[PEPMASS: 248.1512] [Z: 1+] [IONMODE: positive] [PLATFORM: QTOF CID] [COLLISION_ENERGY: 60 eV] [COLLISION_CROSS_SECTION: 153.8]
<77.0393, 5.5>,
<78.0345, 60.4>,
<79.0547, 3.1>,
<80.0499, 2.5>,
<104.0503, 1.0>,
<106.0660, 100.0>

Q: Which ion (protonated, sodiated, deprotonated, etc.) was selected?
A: [M+H]+
Q: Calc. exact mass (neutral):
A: 247.1433
Q: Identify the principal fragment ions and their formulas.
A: 106.0660 C7H8N+, 78.0345 C5H4N+, 77.0393 C6H5+
Q: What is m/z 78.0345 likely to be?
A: C5H4N+
Q: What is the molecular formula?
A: C12H17N5O
Q: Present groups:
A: secondary amine; aniline nitrogen; pyridine
Q: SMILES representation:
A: CC(NCc1nc(N(C)C)no1)c1ccccn1
